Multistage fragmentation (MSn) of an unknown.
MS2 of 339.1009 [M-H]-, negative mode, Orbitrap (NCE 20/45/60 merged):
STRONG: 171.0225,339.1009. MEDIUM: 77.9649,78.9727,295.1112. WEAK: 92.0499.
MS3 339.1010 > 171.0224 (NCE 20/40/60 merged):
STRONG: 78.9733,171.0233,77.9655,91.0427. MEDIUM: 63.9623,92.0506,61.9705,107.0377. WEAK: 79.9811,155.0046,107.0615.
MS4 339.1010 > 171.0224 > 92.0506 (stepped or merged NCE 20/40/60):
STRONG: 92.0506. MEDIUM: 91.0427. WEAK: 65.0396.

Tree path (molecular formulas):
C15H19N2O5S- -(C9H12O3)-> C6H7N2O2S- -(HNO2S)-> C6H6N-
What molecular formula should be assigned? C15H20N2O5S
Q: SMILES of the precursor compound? CC1(C)CC(CCC(=O)Nc2ccc(S(N)(=O)=O)cc2)C(=O)O1
